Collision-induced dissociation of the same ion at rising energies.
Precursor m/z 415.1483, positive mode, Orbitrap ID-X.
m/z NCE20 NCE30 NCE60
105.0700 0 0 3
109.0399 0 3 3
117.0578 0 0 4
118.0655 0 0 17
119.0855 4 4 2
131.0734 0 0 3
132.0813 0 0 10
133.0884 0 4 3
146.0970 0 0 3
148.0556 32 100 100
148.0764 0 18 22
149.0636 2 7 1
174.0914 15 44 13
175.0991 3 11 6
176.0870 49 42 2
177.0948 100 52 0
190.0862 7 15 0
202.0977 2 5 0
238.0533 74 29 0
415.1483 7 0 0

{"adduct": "[M+H]+", "formula": "C22H23FN2O3S", "smiles": "CC(=O)N1c2ccc(S(=O)(=O)N3CC4(CCC4)c4c(F)cccc43)cc2CC1C"}
